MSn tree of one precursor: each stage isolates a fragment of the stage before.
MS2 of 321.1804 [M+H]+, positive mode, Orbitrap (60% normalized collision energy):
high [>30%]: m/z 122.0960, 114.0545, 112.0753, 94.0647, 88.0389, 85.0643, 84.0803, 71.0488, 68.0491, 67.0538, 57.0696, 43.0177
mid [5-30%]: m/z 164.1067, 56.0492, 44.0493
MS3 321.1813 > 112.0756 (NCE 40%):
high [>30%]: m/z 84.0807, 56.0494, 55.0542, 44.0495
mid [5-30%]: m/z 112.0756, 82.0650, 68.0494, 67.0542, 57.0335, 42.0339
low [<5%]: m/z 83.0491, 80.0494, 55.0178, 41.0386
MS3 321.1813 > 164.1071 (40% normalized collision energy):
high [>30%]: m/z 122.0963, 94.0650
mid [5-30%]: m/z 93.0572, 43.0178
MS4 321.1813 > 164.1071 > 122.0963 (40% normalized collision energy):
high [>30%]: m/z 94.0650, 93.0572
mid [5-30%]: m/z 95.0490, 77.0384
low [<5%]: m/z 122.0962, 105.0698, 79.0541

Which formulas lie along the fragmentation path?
C17H25N2O4+ -(C11H15NO3)-> C6H10NO+
C17H25N2O4+ -(C7H11NO3)-> C10H14NO+ -(C2H2O)-> C8H12N+
FORMULA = C17H24N2O4
SMILES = C1CCC(CNC(CC(=O)Nc2ccccc2CC)C(=O)O)O1
